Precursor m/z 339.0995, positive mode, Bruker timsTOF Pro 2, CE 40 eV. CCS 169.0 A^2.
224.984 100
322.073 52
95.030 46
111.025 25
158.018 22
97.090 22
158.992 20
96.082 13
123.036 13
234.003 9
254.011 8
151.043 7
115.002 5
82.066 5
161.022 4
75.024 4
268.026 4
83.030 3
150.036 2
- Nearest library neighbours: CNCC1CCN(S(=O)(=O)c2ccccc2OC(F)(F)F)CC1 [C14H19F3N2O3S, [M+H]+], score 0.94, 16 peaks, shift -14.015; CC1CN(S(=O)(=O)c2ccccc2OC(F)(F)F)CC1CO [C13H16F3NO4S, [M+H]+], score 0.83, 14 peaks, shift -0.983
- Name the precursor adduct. [M+H]+
- Monoisotopic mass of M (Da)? 338.0912
- What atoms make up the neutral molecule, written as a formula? C13H17F3N2O3S
- Formula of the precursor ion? C13H18F3N2O3S+
- What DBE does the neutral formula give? 5
- In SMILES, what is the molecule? c1ccc(S(=O)(=O)N2CCC(CN)CC2)c(OC(F)(F)F)c1
- Identify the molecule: 1-{1-[2-(trifluoromethoxy)benzenesulfonyl]piperidin-4-yl}methanamine
